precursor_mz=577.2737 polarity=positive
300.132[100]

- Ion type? [2M+Na]+
- So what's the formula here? C14H19N3O3
- Degrees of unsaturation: 7
- Instrument: Bruker timsTOF Pro 2
- CE: 20 eV
- Collision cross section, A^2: 239.6
